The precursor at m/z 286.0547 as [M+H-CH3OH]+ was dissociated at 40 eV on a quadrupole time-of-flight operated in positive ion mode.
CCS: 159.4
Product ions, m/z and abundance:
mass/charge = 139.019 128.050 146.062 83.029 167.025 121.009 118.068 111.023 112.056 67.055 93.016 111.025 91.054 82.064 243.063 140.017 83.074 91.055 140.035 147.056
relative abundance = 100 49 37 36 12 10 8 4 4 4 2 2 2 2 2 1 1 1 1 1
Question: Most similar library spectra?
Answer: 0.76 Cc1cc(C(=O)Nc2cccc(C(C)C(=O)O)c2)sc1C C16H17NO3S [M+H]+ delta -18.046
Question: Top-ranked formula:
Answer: C13H16FNO5S
Question: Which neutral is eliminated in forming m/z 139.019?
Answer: C5H9NO2S
Question: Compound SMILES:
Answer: COC1CCN(S(=O)(=O)c2ccc(C(=O)O)c(F)c2)CC1
